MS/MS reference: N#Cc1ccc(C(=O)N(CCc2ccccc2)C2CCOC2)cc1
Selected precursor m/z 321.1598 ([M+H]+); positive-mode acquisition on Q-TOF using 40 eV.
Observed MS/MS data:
77.0383 / 11
79.0542 / 13
102.0337 / 2
103.0543 / 10
105.0702 / 100
130.0299 / 8
CCS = 177.8
